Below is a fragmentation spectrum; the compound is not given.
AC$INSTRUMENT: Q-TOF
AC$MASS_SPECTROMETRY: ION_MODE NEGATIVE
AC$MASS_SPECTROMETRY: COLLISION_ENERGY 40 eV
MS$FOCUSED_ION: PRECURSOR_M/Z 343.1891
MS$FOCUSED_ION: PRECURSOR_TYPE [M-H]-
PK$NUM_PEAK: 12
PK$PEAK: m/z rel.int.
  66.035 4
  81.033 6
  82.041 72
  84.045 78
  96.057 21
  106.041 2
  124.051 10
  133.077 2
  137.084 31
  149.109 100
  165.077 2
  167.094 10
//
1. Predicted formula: C17H24N6O2
2. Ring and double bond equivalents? 9
3. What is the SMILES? Cn1cnnc1C1CN(C(=O)Nc2ccc(C(C)(C)C)nc2)CCO1
